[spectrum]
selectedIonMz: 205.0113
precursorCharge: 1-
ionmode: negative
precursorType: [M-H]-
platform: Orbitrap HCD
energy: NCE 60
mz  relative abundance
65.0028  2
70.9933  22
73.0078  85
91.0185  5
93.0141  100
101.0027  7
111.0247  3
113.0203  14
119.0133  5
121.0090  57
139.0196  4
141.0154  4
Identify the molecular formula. C8H5F3O3
Note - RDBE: 5
Suggested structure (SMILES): O=C(O)c1ccc(C(F)(F)F)c(O)c1
